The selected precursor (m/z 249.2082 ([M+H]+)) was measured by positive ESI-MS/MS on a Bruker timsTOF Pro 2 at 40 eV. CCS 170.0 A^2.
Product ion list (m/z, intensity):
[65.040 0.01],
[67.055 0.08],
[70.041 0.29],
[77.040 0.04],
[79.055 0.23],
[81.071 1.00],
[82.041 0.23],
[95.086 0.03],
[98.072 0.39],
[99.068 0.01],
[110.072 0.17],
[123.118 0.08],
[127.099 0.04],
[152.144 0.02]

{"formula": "C14H24N4", "smiles": "CCn1nncc1CNC1CC2(CCCCC2)C1", "name": "N-[(1-ethyl-1H-1,2,3-triazol-5-yl)methyl]spiro[3.5]nonan-2-amine"}
